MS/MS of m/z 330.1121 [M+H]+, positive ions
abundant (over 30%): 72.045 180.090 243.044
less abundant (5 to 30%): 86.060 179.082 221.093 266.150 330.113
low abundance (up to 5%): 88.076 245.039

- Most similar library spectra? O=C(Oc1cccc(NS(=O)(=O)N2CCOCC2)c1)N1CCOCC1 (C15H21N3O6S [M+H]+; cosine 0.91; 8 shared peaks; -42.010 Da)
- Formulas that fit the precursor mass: C13H19N3O5S (+0.9 ppm), C15H21Cl2N3O (-4.1 ppm), C10H17F6NO4 (-4.1 ppm), C10H17F2N3O7 (+4.2 ppm); 61 CHNOPSFCl formulas within 10 ppm
- MolecularFormula: C13H19N3O5S
- Molecular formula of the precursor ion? C13H20N3O5S+
- Compound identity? 3-[(morpholine-4-sulfonyl)amino]phenyl N,N-dimethylcarbamate
- Proposed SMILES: CN(C)C(=O)Oc1cccc(NS(=O)(=O)N2CCOCC2)c1
- Instrument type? Bruker timsTOF Pro 2
- CE: stepped 20/40/60 eV
- CCS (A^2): 165.1
